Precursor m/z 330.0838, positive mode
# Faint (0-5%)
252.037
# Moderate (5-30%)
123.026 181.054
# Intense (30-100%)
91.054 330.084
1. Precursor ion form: [M+H]+
2. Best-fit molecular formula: C15H15N5S2
3. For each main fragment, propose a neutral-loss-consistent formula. 123.026 C7H7S+; 91.054 C7H7+
4. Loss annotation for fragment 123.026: C8H9N5S
5. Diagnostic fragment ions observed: 91.054 = benzyl/tropylium
6. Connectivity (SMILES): c1(CSc2ncn(-c3cc(C)nc(SC)n3)n2)ccccc1
7. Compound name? 4-[3-(benzylsulfanyl)-1H-1,2,4-triazol-1-yl]-6-methyl-2-(methylsulfanyl)pyrimidine
8. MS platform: Orbitrap ID-X
9. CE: NCE 20
